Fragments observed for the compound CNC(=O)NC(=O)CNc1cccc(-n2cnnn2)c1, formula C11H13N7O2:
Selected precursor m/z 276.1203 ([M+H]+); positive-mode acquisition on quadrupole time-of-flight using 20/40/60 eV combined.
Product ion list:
62.0157 7
77.0400 9
79.0171 4
94.0393 4
107.0144 17
107.0482 9
122.0347 2
122.0380 10
165.0540 100
213.0503 2
